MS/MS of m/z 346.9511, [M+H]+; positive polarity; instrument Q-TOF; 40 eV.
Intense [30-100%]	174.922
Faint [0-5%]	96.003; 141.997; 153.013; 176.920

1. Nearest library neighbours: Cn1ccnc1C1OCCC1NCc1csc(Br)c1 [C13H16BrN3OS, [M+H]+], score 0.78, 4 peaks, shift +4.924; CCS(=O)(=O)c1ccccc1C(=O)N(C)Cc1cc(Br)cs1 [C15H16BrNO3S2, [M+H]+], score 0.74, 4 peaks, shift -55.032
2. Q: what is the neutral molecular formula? C11H11BrN2O2S2
3. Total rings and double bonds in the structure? 7
4. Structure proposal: CN(Cc1cc(Br)cs1)Cc1nc(C(=O)O)cs1
